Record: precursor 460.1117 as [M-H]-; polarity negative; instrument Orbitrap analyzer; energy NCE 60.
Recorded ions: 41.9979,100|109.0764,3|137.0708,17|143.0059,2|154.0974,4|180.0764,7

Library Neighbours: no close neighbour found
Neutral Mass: 461.1187
Formula: C19H25ClFN3O5S
Precursor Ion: C19H24ClFN3O5S-
Fragments: 41.9979 CNO-
Rdbe: 8
Smiles: CCC(C)C(NC(=O)OC(C)(C)C)c1nnc(S(=O)(=O)Cc2c(F)cccc2Cl)o1
